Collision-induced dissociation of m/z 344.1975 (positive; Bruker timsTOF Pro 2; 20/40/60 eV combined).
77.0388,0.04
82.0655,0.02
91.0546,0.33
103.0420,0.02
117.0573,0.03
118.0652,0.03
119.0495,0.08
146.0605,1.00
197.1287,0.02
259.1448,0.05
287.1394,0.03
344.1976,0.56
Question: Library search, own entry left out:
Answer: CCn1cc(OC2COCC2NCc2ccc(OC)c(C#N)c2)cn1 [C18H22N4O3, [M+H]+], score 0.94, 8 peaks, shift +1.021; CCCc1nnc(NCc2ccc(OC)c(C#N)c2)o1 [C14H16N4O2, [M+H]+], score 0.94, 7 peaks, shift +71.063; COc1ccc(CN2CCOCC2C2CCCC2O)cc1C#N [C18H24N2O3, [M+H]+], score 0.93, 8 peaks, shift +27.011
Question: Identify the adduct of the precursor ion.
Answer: [M+H]+
Question: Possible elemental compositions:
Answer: C19H25N3O3 (+1.8 ppm), C15H29F3NO2P (+4.1 ppm), C19H25F4N (-6.1 ppm); 40 CHNOPSFCl formulas within 10 ppm
Question: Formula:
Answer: C19H25N3O3
Question: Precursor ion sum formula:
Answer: C19H26N3O3+
Question: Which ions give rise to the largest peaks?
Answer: 259.1448 C15H19N2O2+; 146.0605 C9H8NO+; 119.0495 C8H7O+; 91.0546 C7H7+; 77.0388 C6H5+
Question: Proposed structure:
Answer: COc1ccc(CN2CCC(C(O)C(=O)NC3CC3)CC2)cc1C#N
Question: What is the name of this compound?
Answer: 2-{1-[(3-cyano-4-methoxyphenyl)methyl]piperidin-4-yl}-N-cyclopropyl-2-hydroxyacetamide
